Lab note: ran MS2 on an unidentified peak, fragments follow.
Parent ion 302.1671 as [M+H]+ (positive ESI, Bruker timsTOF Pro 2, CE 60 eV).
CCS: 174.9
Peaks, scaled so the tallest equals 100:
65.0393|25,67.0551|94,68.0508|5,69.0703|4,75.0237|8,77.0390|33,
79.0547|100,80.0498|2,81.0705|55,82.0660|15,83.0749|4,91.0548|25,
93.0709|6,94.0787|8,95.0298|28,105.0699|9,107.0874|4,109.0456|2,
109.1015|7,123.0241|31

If [M+H]+ is correct, the neutral compound is 302.1671 - 1.0073 = 301.1598 Da.
20 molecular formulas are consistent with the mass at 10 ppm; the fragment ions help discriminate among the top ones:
C14H21F2N3O2 -1.2 ppm, 100%
C17H20FN3O +2.6 ppm, 100%
C15H25FNO2P -2.9 ppm, 100%
Explained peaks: C17H20FN3O ties C14H21F2N3O2. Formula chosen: C17H20FN3O (+2.6 ppm, RDBE 9).
Formulas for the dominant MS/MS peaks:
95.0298 C6H4F+, loss of C11H17N3O
81.0705 C6H9+, loss of C11H12FN3O
79.0547 C6H7+, loss of C11H14FN3O
77.0390 C6H5+, loss of C11H16FN3O; phenyl
67.0551 C5H7+, loss of C12H14FN3O
Structural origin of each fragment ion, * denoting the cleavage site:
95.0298 *c1ccccc1F
81.0705 *C1CC1C1CC1
79.0547 *C1CC1C1CC1
77.0390 *c1ccccc1*
In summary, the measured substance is o1nc(CNC(C)C2CC2C2CC2)nc1-c1ccccc1F, of composition C17H20FN3O.
